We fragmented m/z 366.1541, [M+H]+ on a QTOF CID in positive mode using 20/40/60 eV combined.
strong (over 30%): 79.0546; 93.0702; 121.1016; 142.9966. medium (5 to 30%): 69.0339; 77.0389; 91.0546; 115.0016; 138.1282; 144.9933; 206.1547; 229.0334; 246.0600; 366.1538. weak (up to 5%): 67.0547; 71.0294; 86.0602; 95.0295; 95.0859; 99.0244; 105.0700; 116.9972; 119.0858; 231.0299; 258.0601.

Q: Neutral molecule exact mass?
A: 365.1461
Q: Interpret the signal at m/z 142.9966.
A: C6H4FOS+
Q: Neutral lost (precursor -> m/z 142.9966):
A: C13H21NO2
Q: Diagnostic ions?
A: 77.0389 = phenyl
Q: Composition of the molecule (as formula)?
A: C19H24FNO3S
Q: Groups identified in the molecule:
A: amide; benzene ring; aryl fluoride
Q: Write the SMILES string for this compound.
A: CC(CC(=O)N1CC2(CCC2)C1C1CC1)S(=O)(=O)c1ccc(F)cc1
